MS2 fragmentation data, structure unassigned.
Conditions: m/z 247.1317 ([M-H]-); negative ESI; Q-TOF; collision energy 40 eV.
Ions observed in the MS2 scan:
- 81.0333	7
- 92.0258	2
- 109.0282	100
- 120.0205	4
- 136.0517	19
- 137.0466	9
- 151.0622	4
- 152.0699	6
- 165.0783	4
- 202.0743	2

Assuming [M-H]-, what neutral mass results? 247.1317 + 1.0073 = 248.1390 Da.
Candidates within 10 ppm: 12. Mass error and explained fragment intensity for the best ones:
C11H16N6O +1.7 ppm, 97%
C8H17FN6O2 -2.9 ppm, 74%
C9H21N4O2P -5.0 ppm, 89%
Top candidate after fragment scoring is C11H16N6O at +1.7 ppm with RDBE 7.
Can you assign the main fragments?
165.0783 C7H9N4O-, loss of C4H6N2
152.0699 C6H8N4O-, loss of C5H7N2
151.0622 C6H7N4O-, loss of C5H8N2
137.0466 C5H5N4O-, loss of C6H10N2
136.0517 C6H6N3O-, loss of C5H9N3
120.0205 C5H2N3O-, loss of C6H13N3
Fragment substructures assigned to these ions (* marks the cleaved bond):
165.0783 *CNc1[nH]ncc1C(=O)N(C)C
152.0699 *Nc1[nH]ncc1C(=O)N(C)C
151.0622 *Nc1[nH]ncc1C(=O)N(C)C
136.0517 *c1[nH]ncc1C(=O)N(C)C
It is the C11H16N6O compound drawn as CN(C)C(=O)c1cn[nH]c1NCc1ccnn1C.
